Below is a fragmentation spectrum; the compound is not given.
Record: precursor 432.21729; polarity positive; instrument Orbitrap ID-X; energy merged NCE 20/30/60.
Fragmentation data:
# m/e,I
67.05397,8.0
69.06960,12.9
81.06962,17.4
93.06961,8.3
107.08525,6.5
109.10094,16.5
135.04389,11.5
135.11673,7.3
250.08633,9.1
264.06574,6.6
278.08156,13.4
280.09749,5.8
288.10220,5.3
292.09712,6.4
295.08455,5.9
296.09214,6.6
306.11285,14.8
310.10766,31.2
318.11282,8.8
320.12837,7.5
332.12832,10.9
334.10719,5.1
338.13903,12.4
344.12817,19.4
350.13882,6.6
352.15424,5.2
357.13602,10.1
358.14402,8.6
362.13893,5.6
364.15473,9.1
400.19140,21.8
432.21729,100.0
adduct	[M+H-H2O]+
formula	C27H31NO5
smiles	COc1ccc(C2(O)c3c(ccc4c3OC(C)(CCC=C(C)C)C=C4)NC(=O)C2OC)cc1
